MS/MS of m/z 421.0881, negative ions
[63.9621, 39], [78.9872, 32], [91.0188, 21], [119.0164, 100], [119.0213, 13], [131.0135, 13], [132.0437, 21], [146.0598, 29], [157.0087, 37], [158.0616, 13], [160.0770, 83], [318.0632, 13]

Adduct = [M+HCOO]-
Formula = C15H18F2N2O5S
Groups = amide, sulfone, tertiary amine, benzene ring
Smiles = S1(=O)(=O)CCN(Cc2cccc3c2OC(F)(F)O3)C(CC(=O)NC)C1
Instrument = Bruker timsTOF Pro 2
Collision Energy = 40 eV
Ccs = 189.4
